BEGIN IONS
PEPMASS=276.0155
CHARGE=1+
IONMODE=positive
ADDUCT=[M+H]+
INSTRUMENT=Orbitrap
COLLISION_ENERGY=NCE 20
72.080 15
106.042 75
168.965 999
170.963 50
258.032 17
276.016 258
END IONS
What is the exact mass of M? 275.0076. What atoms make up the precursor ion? C11H16BrClN+. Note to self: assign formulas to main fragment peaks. 168.965 C7H6Br+; 106.042 C4H9ClN+. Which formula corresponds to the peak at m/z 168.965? C7H6Br+. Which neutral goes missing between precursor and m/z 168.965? C4H10ClN. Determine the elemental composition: C11H15BrClN. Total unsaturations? 4. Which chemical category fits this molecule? Benzenoids > Benzene and substituted derivatives > Phenylmethylamines. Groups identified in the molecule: tertiary amine; benzene ring; aryl bromide. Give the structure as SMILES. CCN(CCCl)Cc1ccccc1Br. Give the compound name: DSP 4.
